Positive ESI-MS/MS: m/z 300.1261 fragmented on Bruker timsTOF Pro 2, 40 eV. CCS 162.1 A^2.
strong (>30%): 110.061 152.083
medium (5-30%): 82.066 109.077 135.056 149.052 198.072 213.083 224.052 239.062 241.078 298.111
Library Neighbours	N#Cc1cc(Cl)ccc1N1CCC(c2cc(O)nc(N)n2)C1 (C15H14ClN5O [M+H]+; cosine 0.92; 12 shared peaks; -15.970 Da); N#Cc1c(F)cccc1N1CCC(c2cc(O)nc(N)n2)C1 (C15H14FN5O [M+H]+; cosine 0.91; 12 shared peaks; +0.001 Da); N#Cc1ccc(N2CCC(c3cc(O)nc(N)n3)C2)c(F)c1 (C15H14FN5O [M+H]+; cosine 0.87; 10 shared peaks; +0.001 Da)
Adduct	[M+H]+
Formula	C15H14FN5O
Fragments	241.078 C14H10FN2O+, 152.083 C7H10N3O+, 149.052 C8H6FN2+
Smiles	N#Cc1cc(F)ccc1N1CCC(c2cc(O)nc(N)n2)C1
